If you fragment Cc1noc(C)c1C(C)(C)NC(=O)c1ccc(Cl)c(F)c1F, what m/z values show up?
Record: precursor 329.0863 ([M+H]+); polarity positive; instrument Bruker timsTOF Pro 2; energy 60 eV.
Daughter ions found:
77.040 ... 104
79.055 ... 41
80.050 ... 196
81.058 ... 165
91.054 ... 26
94.066 ... 110
95.073 ... 36
96.081 ... 377
96.984 ... 73
98.060 ... 25
112.013 ... 46
146.981 ... 482
160.997 ... 35
173.993 ... 35
174.978 ... 999
